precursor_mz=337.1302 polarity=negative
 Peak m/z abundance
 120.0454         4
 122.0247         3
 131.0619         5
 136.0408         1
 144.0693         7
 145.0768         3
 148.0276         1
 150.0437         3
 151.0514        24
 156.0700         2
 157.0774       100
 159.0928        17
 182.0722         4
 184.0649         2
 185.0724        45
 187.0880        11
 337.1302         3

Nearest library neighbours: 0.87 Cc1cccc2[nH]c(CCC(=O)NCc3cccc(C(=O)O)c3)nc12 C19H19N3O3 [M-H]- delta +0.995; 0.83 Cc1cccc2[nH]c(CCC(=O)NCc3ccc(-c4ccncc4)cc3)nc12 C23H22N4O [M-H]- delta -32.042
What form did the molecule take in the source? [M-H]-
Candidate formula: C18H18N4O3
Molecular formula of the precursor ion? C18H17N4O3-
Fragment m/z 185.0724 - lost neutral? C7H8N2O2
Calc. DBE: 12
Notes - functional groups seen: amide, nitro, benzene ring, imidazole
SMILES: Cc1cccc2[nH]c(CCC(=O)NCc3ccc([N+](=O)[O-])cc3)nc12
MS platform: Bruker timsTOF Pro 2
CE: 40 eV
Collision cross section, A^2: 179.1
